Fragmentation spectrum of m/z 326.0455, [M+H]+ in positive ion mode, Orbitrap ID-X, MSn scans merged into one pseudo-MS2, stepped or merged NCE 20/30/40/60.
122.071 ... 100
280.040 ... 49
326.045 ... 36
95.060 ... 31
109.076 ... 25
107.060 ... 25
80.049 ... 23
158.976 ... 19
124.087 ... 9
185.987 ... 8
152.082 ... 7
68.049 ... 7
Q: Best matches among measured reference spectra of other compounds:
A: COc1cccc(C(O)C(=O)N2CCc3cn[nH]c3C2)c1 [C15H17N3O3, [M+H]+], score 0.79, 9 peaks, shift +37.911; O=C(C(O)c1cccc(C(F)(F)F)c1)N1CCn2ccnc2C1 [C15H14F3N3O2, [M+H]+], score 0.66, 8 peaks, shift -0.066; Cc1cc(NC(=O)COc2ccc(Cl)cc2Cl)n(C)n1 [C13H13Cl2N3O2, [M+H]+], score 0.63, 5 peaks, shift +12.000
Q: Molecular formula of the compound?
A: C14H13Cl2N3O2
Q: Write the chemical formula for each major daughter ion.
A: 280.040 C13H12Cl2N3+; 158.976 C7H5Cl2+; 124.087 C6H10N3+; 122.071 C6H8N3+; 109.076 C6H9N2+; 107.060 C6H7N2+; 95.060 C5H7N2+; 80.049 C5H6N+
Q: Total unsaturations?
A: 9
Q: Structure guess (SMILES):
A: O=C(C(O)c1cc(Cl)cc(Cl)c1)N1CCc2[nH]ncc2C1
